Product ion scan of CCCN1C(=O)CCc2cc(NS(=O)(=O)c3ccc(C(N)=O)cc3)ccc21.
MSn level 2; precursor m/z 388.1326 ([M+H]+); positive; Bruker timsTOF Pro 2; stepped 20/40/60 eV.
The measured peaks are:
mz,intensity
121.0288,96
133.0765,494
161.0717,999
168.9955,85
175.0869,134
203.1184,422
204.1256,435
237.1025,83
265.0973,185
307.1450,370
371.1069,366
388.1332,938
